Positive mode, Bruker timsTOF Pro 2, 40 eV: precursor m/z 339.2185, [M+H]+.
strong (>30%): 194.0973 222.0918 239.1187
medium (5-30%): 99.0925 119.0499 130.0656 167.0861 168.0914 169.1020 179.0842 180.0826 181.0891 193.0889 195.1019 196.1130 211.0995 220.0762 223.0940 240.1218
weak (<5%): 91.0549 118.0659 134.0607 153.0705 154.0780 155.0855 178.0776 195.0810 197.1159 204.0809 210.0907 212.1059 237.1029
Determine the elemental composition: C20H26N4O
Compound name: 3-[({3-[(4-methylpiperazin-1-yl)methyl]phenyl}amino)methyl]benzamide
Propose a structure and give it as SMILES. C(c1cccc(NCc2cccc(C(N)=O)c2)c1)N1CCN(C)CC1
